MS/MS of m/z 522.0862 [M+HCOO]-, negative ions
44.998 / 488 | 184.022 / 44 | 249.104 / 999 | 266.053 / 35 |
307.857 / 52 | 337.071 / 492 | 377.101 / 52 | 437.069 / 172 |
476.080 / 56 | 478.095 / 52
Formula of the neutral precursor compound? C21H15F4N5O2S. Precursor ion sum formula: C22H16F4N5O4S-. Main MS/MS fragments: 478.095 C21H16F4N5O2S-; 476.080 C21H14F4N5O2S-; 184.022 C11H6NS-. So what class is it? Imidazolidines. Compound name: apalutamide. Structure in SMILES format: CNC(=O)c1ccc(N2C(=S)N(c3cnc(C#N)c(C(F)(F)F)c3)C(=O)C23CCC3)cc1F. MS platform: Orbitrap ID-X. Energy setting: NCE 20.
